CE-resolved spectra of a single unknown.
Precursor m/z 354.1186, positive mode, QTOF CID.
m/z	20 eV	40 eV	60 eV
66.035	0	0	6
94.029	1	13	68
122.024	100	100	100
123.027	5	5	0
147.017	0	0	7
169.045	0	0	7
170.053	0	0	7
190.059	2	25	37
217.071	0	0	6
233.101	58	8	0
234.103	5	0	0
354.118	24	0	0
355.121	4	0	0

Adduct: [M+H]+
Fragments: 233.101 C9H12F3N4+; 190.059 C7H7F3N3+; 122.024 C6H4NO2+; 94.029 C5H4NO+
Formula: C15H14F3N5O2
Smiles: O=C(c1ccc(=O)[nH]c1)N1CCN(c2nccc(C(F)(F)F)n2)CC1
Name: 5-{4-[4-(trifluoromethyl)pyrimidin-2-yl]piperazine-1-carbonyl}-1,2-dihydropyridin-2-one
